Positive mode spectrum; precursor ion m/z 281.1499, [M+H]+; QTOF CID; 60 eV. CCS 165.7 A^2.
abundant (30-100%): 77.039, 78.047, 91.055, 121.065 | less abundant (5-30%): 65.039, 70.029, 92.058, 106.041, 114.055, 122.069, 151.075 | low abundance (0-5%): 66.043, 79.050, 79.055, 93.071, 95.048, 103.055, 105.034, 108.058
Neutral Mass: 280.1423
Formula: C14H20N2O4
Fragments: 151.075 C9H11O2+; 121.065 C8H9O+; 114.055 C5H8NO2+; 106.041 C7H6O+; 91.055 C7H7+; 78.047 C6H6+; 77.039 C6H5+; 70.029 C3H4NO+
Groups: methoxy, urea, benzene ring, morpholine
Name: N-[(2,4-dimethoxyphenyl)methyl]morpholine-4-carboxamide
Smiles: COc1ccc(CNC(=O)N2CCOCC2)c(OC)c1
